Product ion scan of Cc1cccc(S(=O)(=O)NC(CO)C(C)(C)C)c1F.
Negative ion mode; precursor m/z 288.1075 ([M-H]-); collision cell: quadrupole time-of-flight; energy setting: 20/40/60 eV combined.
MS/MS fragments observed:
  89.0404 = 8.3
  106.0430 = 7.5
  107.0512 = 11.3
  109.0463 = 16.5 "C7H6F-"
  122.0375 = 11.3
  125.0408 = 3.3
  155.0177 = 28.7 "C7H7O2S-"
  170.0043 = 2.9
  171.0116 = 3.3
  211.0311 = 13.0 "C9H9NO3S-"
  268.1015 = 100.0 "C13H18NO3S-"
  288.1076 = 32.1 "C13H19FNO3S-"
Collision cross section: 160.8
